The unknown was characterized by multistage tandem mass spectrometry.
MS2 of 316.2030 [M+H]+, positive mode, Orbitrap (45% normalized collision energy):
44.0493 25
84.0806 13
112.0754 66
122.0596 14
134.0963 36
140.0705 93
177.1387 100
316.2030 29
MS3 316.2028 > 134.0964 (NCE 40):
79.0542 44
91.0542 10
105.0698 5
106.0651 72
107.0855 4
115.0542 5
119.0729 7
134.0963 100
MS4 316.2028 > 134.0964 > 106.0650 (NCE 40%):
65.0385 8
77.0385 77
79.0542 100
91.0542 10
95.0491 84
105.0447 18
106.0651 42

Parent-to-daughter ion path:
C18H26N3O2+ -(C9H14N2O2)-> C9H12N+ -(C2H4)-> C7H8N+
Formula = C18H25N3O2
Smiles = C1CN(C(=O)C2CCN(C)C(=O)C2)CCC1Cc1cccnc1
